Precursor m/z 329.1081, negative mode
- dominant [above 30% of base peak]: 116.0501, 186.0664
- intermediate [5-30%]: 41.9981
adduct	[M-H]-
formula	C16H18N4O2S
diagnostic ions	41.9981 = cyanate
groups	urea; benzene ring
smiles	O=C(Nc1nnc(C2CCOCC2)s1)N1Cc2ccccc2C1
instrument	Orbitrap ID-X
collision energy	60% (normalized)
